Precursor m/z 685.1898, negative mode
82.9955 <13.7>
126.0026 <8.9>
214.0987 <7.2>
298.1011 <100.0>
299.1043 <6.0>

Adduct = [2M-H]-
Formula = C17H17N3O3S
Fragments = 214.0987 C12H12N3O-, 126.0026 C5H4NOS-, 82.9955 C4H3S-
Smiles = Cn1c(CCCNC(=O)c2ccc(C(=O)O)s2)nc2ccccc21
Name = 5-{[3-(1-methyl-1H-1,3-benzodiazol-2-yl)propyl]carbamoyl}thiophene-2-carboxylic acid
Instrument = Bruker timsTOF Pro 2
Collision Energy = 60 eV
Ccs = 253.7
